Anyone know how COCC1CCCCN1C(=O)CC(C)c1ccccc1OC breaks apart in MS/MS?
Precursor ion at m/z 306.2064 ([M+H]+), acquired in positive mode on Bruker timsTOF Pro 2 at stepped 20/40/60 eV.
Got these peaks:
130.123 (100), 135.081 (74), 105.070 (28), 98.097 (27), 306.207 (18), 79.054 (11), 103.055 (9), 77.039 (8)
